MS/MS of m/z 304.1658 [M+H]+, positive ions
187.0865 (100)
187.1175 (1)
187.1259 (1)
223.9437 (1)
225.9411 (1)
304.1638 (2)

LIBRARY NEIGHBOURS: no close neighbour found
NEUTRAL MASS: 303.1583
CANDIDATE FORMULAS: C8H23ClFN7O2 (-0.2 ppm), C16H21N3O3 (+0.8 ppm), C9H21N9OS (-1.5 ppm), C10H22N7O2P (+4.2 ppm); 11 CHNOPSFCl formulas within 5 ppm
FORMULA: C16H21N3O3
GROUPS: ester, amide, methoxy, aniline nitrogen, benzene ring
SMILES: COC(=O)CCCNC(=O)c1ccc(N2CCC(C)=N2)cc1
INSTRUMENT: Orbitrap ID-X
COLLISION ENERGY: 15% (normalized)
